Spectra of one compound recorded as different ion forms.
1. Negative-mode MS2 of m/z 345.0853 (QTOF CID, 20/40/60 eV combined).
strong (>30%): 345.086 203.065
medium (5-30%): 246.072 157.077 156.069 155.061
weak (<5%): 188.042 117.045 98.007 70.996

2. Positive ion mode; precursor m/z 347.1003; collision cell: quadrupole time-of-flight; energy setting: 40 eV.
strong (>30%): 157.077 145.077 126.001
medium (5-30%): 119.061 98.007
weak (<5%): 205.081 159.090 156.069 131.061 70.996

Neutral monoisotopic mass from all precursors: 346.0926 from 345.0853 as [M-H]-, 346.0930 from 347.1003 as [M+H]+.
- Elemental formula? C16H18N4OS2
- Product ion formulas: from the [M+H]+ precursor, 157.077 C10H9N2+; 145.077 C9H9N2+; 126.001 C5H4NOS+; 119.061 C7H7N2+; 98.007 C4H4NS+
- Output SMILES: CSCCC(NC(=O)c1scnc1C)c1nc2ccccc2[nH]1
- Exam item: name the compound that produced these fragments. N-[1-(1H-1,3-benzodiazol-2-yl)-3-(methylsulfanyl)propyl]-4-methyl-1,3-thiazole-5-carboxamide
